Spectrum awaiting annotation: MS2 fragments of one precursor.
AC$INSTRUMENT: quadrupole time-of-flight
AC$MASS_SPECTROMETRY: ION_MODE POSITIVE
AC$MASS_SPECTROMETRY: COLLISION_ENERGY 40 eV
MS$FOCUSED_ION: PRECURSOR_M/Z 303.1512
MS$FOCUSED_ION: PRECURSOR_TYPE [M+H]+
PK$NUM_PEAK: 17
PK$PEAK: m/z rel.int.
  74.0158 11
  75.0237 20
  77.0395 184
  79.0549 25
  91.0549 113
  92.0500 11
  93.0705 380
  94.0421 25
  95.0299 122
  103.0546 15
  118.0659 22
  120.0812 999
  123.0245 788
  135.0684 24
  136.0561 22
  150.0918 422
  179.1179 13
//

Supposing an [M+H]+ ion, M works out to 303.1512 - 1.0073 = 302.1439 Da.
Accurate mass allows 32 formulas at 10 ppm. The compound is C17H19FN2O2 (+2.9 ppm, 9 rings plus double bonds).
Can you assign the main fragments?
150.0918 C9H12NO+, loss of C8H8FNO
123.0245 C7H4FO+, loss of C10H16N2O
120.0812 C8H10N+, loss of C9H10FNO2
95.0299 C6H4F+, loss of C11H16N2O2
For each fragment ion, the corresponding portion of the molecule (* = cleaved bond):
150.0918 *Cc1ncc(C)c(OC)c1C
123.0245 *C(=O)c1ccccc1F
120.0812 *Cc1ncc(C)c(*)c1C
95.0299 *c1ccccc1F
Best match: COc1c(C)cnc(CN(C)C(=O)c2ccccc2F)c1C [C17H19FN2O2]
